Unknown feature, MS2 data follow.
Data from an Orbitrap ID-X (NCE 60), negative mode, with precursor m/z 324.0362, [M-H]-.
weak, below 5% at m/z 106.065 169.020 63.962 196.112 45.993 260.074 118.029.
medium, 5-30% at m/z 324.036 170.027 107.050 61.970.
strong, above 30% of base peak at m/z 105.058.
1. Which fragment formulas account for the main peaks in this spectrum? 170.027 C7H8NO2S-, 169.020 C7H7NO2S-, 63.962 O2S-, 61.970 NOS-
2. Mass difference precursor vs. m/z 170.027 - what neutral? C7H6O2S
3. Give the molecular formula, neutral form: C14H15NO4S2
4. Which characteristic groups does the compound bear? sulfonamide; benzene ring
5. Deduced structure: Cc1ccc(S(=O)(=O)NS(=O)(=O)c2ccc(C)cc2)cc1
